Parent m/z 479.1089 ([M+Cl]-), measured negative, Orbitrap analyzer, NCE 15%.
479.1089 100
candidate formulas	C21H30Cl2N2O2S (-2.3 ppm), C20H18F6N4O (+2.3 ppm), C24H25FO5S (-2.6 ppm), C21H27Cl2FN2O3 (+2.8 ppm), C10H25ClF3N8O4P (+4.0 ppm); 134 CHNOPSFCl formulas within 5 ppm
formula	C24H25FO5S
precursor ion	C24H25ClFO5S-
